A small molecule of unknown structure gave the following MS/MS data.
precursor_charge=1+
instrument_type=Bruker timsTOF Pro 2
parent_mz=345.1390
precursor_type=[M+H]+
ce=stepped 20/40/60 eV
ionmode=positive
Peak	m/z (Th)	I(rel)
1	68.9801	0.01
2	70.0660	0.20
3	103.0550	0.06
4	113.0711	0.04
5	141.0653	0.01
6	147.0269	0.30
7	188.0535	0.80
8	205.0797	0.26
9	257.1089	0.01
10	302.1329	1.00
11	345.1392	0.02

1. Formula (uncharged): C17H20N4O2S
2. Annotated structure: Cc1nc(-c2cccc(CNC(=O)C3CCCN3C(N)=O)c2)cs1
